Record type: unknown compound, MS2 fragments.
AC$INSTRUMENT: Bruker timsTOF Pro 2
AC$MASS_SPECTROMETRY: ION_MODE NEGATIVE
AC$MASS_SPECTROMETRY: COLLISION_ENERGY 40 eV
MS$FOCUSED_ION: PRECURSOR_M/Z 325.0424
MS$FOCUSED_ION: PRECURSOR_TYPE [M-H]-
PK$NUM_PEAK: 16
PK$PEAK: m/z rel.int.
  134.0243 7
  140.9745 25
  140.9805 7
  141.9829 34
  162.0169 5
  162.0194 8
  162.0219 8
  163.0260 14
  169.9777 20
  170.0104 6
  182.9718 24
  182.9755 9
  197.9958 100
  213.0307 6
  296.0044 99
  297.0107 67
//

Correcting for [M-H]-, the parent compound comes out at 325.0424 + 1.0073 = 326.0497 Da.
103 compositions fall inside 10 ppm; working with C14H15ClN2O3S (+1.5 ppm; RDBE 8).
Diagnostic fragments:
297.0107 C12H10ClN2O3S-, loss of ethylene (C2H4)
296.0044 C12H9ClN2O3S-, loss of C2H5
197.9958 C8H5ClNO3-, loss of C6H9NS
169.9777 C7H3ClO3-, loss of C7H11N2S
162.0194 C8H4NO3-, loss of C6H10ClNS
141.9829 C6H3ClO2-, loss of C8H11N2OS
140.9745 C6H2ClO2-, loss of C8H12N2OS
Parts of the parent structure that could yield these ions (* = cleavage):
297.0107 *Oc1cc(C(=O)N(C)Cc2nccs2)cc(Cl)c1O
296.0044 *Oc1cc(C(=O)N(C)Cc2nccs2)cc(Cl)c1O
197.9958 *Oc1cc(C(=O)N(*)C)cc(Cl)c1O
169.9777 *Oc1cc(C(*)=O)cc(Cl)c1O
Confirmed: CCOc1cc(C(=O)N(C)Cc2nccs2)cc(Cl)c1O (C14H15ClN2O3S).
